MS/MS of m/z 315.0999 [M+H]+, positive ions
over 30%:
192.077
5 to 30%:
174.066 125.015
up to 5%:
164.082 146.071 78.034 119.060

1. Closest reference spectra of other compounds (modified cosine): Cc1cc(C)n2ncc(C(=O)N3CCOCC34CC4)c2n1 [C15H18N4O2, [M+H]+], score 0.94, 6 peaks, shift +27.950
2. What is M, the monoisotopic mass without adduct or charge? 314.0934
3. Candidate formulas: C14H11FN6O2 (-0.4 ppm), C11H15ClF4N4 (+1.5 ppm), C16H15ClN4O (-2.6 ppm), C17H10N6O (+3.2 ppm), C11H12F2N6O3 (-4.0 ppm); 34 CHNOPSFCl formulas within 5 ppm
4. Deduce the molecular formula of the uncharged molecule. C16H15ClN4O
5. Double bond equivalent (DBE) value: 11
6. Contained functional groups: amide, benzene ring, pyrazole, pyrimidine, aryl chloride
7. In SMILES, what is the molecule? Cc1cc(C)n2ncc(C(=O)NCc3ccc(Cl)cc3)c2n1
8. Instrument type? Orbitrap ID-X
9. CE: NCE 60
